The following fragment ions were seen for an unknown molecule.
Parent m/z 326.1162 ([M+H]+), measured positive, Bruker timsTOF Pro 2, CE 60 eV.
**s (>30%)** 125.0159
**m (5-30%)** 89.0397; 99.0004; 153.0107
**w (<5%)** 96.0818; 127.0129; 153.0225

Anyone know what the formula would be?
C16H20ClNO4
Top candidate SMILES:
COCC1(C(=O)O)CCN(C(=O)c2ccc(C)c(Cl)c2)CC1
